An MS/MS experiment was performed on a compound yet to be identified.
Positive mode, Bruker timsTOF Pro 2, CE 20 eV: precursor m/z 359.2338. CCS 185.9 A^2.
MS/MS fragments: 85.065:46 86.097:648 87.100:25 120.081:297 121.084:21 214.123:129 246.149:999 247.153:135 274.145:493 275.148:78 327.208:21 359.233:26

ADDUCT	[M+H]+
NEUTRAL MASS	358.2256
PRECURSOR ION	C21H31N2O3+
FRAGMENTS	274.145 C16H20NO3+, 246.149 C15H20NO2+, 214.123 C14H16NO+, 120.081 C8H10N+, 86.097 C5H12N+, 85.065 C5H9O+
NEUTRAL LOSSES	C5H11N (piperidine) to 274.145
DIAGNOSTIC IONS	120.081 = phenylalanine immonium
FORMULA	C21H30N2O3
RDBE	8
GROUPS	amide; methoxy; benzene ring; piperidine
SMILES	O=C(CC1(OC)CCC1)NC(Cc1ccccc1)C(=O)N1CCCCC1
